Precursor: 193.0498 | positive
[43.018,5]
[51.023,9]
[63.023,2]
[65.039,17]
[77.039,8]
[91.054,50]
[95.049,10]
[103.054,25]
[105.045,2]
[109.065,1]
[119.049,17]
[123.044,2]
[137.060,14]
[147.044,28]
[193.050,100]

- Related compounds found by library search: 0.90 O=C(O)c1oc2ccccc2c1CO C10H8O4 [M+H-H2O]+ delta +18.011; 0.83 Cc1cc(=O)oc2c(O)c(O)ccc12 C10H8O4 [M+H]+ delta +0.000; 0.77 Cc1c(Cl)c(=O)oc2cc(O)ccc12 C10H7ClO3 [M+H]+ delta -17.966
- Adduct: [M+H]+
- Calc. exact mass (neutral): 192.0423
- Formula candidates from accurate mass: C10H8O4 (+1.4 ppm), C8H10F2OS (+2.5 ppm), C7H9FO5 (-4.6 ppm)
- So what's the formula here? C10H8O4
- Anyone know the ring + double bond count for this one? 7
- Write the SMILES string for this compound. Cc1cc(=O)oc2cc(O)c(O)cc12
- Which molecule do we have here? 4-Methylesculetin
- Instrument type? Orbitrap ID-X, MSn scans merged into one pseudo-MS2
- Energy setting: stepped or merged NCE 20/40/45/60
